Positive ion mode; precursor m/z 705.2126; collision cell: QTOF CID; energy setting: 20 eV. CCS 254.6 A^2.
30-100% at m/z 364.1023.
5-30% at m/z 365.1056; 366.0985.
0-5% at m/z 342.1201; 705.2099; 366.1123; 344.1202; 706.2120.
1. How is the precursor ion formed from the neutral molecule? [2M+Na]+
2. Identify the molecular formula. C16H23NO3S2
3. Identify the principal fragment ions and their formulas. 364.1023 C16H23NNaO3S2+
